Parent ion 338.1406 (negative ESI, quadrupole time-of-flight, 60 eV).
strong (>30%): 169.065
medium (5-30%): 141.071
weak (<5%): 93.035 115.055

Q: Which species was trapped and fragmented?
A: [M-H]-
Q: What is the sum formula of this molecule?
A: C20H21NO4
Q: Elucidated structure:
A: O=C(O)C1CCN(C(=O)CCOc2ccccc2-c2ccccc2)C1
